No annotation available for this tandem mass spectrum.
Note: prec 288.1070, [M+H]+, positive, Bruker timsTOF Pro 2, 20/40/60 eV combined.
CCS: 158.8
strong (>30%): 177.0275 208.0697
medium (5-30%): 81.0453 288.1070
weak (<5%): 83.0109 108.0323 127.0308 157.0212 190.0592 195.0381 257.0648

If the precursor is [M+H]+, then M = 288.1070 - 1.0073 = 287.0997 Da.
Within 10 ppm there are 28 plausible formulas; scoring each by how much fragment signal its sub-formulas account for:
C11H12F3N5O +1.1 ppm, 100%
C9H17F3N3O2P -4.6 ppm, 99%
C7H19FN5O2PS +5.6 ppm, 99%
C13H13N5O3 -7.4 ppm, 100%
C11H12F3N5O and C13H13N5O3 tie on the fragments. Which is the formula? C11H12F3N5O (+1.1 ppm, RDBE 7).
With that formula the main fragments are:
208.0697 C7H9F3N3O+, loss of C4H4N2
177.0275 C6H4F3N2O+, loss of C5H9N3
157.0212 C6H3F2N2O+, loss of C5H10FN3
These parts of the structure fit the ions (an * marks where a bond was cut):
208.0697 *N(C)C(=O)c1ccn(CC(F)(F)F)n1
177.0275 *C(=O)c1ccn(CC(F)(F)F)n1
Compound: CN(Cc1cc[nH]n1)C(=O)c1ccn(CC(F)(F)F)n1; Formula: C11H12F3N5O
